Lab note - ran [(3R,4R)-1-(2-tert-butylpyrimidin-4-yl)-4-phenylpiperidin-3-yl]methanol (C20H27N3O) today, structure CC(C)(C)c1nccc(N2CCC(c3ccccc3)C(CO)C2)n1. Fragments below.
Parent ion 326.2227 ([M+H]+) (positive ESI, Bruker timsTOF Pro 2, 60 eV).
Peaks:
Product m/z  Intensity    label
70.029       0.106        C3H4NO+
91.055       0.151        C7H7+
115.055      0.147        C9H7+
117.071      0.162        C9H9+
134.072      0.096        C7H8N3+
136.088      0.095        C7H10N3+
148.088      0.165        C8H10N3+
162.103      0.203        C9H12N3+
164.119      0.155        C9H14N3+
176.120      0.095        C10H14N3+
296.176      0.492        C18H22N3O+
310.192      1.000        C19H24N3O+
CCS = 184.4
